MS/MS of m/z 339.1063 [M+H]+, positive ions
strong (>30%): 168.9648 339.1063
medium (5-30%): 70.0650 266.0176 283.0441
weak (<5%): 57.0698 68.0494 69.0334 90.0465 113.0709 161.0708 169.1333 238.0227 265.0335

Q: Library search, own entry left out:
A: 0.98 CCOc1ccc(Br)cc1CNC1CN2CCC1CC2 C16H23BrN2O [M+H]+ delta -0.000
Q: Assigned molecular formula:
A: C16H23BrN2O
Q: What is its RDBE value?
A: 6
Q: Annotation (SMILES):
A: CC(C)(C)NC(=O)C1CCN(Cc2ccccc2Br)C1
Q: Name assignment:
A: 1-[(2-bromophenyl)methyl]-N-tert-butylpyrrolidine-3-carboxamide
Q: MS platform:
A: Orbitrap ID-X
Q: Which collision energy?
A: stepped or merged NCE 20/45/60
